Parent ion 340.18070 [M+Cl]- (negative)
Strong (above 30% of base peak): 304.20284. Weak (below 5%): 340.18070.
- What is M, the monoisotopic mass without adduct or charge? 305.2103
- Assigned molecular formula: C17H27N3O2
- Annotated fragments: 304.20284 C17H26N3O2-
- Connectivity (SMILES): C1CCCCC1n1c(=O)cc(NC)n(C2CCCCC2)c1=O
- MS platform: Orbitrap ID-X
- Collision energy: 20% (normalized)
